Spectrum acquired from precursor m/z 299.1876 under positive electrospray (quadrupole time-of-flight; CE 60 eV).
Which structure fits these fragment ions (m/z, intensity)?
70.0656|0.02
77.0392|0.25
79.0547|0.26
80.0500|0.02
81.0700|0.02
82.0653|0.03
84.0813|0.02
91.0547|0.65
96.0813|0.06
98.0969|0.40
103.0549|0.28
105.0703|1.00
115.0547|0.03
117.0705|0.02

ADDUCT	[M+H]+
PRECURSOR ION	C17H23N4O+
FRAGMENTS	115.0547 C9H7+, 105.0703 C8H9+, 103.0549 C8H7+, 98.0969 C6H12N+, 96.0813 C6H10N+, 91.0547 C7H7+, 79.0547 C6H7+, 77.0392 C6H5+
FORMULA	C17H22N4O
RDBE	9
SMILES	O=C(CCc1ccccc1)N1CCCC(Cn2ccnn2)C1
